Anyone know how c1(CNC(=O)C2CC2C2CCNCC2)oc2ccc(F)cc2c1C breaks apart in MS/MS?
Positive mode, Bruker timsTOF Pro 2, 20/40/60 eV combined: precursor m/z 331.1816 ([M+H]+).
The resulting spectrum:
high: 163.0563
mid: 109.0453 115.0547 133.0455 152.1078 331.1823
CCS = 181.7
